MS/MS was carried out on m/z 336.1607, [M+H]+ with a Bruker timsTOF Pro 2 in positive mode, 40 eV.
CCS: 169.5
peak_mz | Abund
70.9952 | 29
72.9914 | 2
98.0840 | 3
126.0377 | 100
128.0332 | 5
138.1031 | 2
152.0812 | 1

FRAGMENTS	126.0377 C6H8NS+
FORMULA	C14H21N7OS
RDBE	8
GROUPS	amide, tertiary amine, thiazole
SMILES	CCc1nc(CN2CCCN(C(=O)Cn3cnnn3)CC2)cs1
